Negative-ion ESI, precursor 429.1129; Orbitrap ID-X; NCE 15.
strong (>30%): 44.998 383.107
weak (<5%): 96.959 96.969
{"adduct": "[M+HCOO]-", "candidate_formulas": "C14H25ClF4O3S (-0.5 ppm), C20H20N2O4S (+0.8 ppm), C10H24ClF2N4O5P (+1.6 ppm), C19H25ClO4S (-3.9 ppm), C13H23ClFN4O4P (+4.6 ppm); 78 CHNOPSFCl formulas within 5 ppm", "formula": "C20H20N2O4S", "groups": "amide; aniline nitrogen; sulfonamide; benzene ring; furan", "smiles": "Cc1ccc(S(=O)(=O)N(C)c2ccc(C(=O)NCc3ccco3)cc2)cc1"}
